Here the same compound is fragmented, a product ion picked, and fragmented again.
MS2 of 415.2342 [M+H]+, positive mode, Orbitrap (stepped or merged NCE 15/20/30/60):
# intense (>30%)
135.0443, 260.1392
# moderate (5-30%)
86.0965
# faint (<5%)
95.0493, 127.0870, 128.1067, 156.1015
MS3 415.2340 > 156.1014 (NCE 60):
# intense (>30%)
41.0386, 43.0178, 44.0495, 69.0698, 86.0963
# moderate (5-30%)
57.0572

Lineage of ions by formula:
C22H31N4O4+ -(C14H17N3O2)-> C8H14NO2+
Formula	C22H30N4O4
Smiles	CCC(C)C(NC(C)=O)C(=O)N1CCC(c2noc(-c3ccccc3OC)n2)CC1
